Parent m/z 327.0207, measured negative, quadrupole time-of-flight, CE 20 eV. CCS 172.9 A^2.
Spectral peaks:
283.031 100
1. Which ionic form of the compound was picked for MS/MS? [M-H]-
2. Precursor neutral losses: CO2 (carbon dioxide) to 283.031
3. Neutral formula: C13H13ClN2O4S
4. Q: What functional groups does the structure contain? carboxylic acid; nitrile; sulfonamide; benzene ring; piperidine; aryl chloride
5. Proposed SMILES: N1(S(=O)(=O)c2ccc(C(=O)O)c(Cl)c2)CCC(C#N)CC1
